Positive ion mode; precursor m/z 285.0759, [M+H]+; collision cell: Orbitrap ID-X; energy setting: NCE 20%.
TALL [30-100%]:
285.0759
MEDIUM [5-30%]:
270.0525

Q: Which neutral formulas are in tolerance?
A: C7H14FN4O5P (+0.1 ppm), C12H8F4N4 (+0.4 ppm), C16H12O5 (+0.5 ppm), C8H13F5O5 (+1.1 ppm), C17H16S2 (-2.5 ppm); 20 CHNOPSFCl formulas within 5 ppm
Q: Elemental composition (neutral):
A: C16H12O5
Q: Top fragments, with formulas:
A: 270.0525 C15H10O5+
Q: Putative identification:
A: Wogonin
Q: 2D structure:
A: COc1c(O)cc(O)c2c(=O)cc(-c3ccccc3)oc12
Q: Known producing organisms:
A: Scutellaria baicalensis, Scutellaria indica, Scutellaria altissima and 28 more
